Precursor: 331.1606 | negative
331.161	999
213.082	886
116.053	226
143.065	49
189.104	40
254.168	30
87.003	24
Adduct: [M-H]-
Formula: C17H24N4OS
Fragments: 213.082 C8H13N4OS-, 189.104 C11H13N2O-, 143.065 C6H11N2S-
Smiles: Cc1ccccc1CCNC(=O)NCc1nnc(C(C)(C)C)s1
Name: 3-[(5-tert-butyl-1,3,4-thiadiazol-2-yl)methyl]-1-[2-(2-methylphenyl)ethyl]urea
Instrument: Bruker timsTOF Pro 2
Collision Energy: 20 eV
Ccs: 182.7
